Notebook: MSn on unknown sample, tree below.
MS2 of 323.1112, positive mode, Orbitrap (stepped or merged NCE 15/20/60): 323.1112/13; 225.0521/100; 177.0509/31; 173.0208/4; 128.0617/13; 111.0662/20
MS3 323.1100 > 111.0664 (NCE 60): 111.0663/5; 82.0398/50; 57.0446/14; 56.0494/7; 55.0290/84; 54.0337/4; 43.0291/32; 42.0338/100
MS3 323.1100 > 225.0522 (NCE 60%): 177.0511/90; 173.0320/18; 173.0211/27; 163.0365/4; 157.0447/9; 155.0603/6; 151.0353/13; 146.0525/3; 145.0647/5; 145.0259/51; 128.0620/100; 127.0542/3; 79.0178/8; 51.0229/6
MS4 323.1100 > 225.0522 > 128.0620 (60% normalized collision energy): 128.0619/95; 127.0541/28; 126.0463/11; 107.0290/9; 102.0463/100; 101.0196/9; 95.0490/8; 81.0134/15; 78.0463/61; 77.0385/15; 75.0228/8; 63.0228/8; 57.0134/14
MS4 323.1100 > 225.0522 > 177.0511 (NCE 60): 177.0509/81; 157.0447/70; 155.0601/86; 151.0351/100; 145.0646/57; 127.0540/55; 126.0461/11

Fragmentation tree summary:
C15H14F3N4O+ -(C11H7F3O)-> C4H7N4+
C15H14F3N4O+ -(C3H6N4)-> C12H8F3O+ -(C2F3O)-> C10H8+
C15H14F3N4O+ -(C3H6N4)-> C12H8F3O+ -(CHFO)-> C11H7F2+
Question: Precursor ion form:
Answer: [M+H]+
Question: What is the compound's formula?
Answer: C15H13F3N4O
Question: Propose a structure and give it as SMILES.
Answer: Cc1nc(NCc2ccc(-c3cccc(C(F)(F)F)c3)o2)n[nH]1
